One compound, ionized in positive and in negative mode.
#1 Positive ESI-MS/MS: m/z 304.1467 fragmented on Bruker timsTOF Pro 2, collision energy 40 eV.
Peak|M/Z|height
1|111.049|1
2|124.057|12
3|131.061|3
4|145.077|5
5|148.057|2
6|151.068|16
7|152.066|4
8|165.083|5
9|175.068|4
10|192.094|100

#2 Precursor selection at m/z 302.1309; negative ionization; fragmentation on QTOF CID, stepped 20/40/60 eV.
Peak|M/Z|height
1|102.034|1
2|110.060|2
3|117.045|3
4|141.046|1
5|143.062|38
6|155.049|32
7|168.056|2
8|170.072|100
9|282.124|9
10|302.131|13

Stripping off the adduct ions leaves 303.1394 from 304.1467 as [M+H]+, 303.1382 from 302.1309 as [M-H]-.
{"formula": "C16H18FN3O2", "fragments": "from the [M+H]+ precursor, 192.094 C10H11FN3+; 175.068 C10H8FN2+", "smiles": "Cc1cc(NC(=O)C2CCOCC2)n(-c2ccccc2F)n1", "name": "N-[1-(2-fluorophenyl)-3-methyl-1H-pyrazol-5-yl]oxane-4-carboxamide"}
